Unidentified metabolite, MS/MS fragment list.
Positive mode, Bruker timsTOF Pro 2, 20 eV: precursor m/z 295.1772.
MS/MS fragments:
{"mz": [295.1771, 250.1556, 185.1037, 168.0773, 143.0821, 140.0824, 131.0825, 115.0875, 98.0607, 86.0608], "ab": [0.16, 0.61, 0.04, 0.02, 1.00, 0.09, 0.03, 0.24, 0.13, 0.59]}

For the [M+H]+ case the neutral comes to 295.1772 - 1.0073 = 294.1699 Da.
10 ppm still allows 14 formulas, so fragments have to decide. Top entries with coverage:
C14H22N4O3 +2.5 ppm, 100%
C12H27N2O4P -3.1 ppm, 96%
C9H23ClN8O +5.4 ppm, 96%
C8H23N8O2P +6.0 ppm, 99%
C14H22N4O3 (+2.5 ppm, RDBE 6) gives the best fit to the product ions.
Given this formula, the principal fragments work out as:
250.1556 C13H20N3O2+, loss of formamide (or NH3 + CO) (CH3NO)
185.1037 C7H13N4O2+, loss of C7H10O
143.0821 C6H11N2O2+, loss of C8H12N2O
140.0824 C6H10N3O+, loss of C8H13NO2
115.0875 C5H11N2O+, loss of C9H12N2O2
98.0607 C5H8NO+, loss of C9H15N3O2
86.0608 C4H8NO+, loss of C10H15N3O2
Each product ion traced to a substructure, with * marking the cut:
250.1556 *C1COCCN1Cc1noc(C2CCCCC2)n1
143.0821 *CN1CCOCC1C(N)=O
98.0607 *CN1CCOCC1*
86.0608 *C1COCCN1*
Conclusion: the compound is NC(=O)C1COCCN1Cc1noc(C2CCCCC2)n1, formula C14H22N4O3.
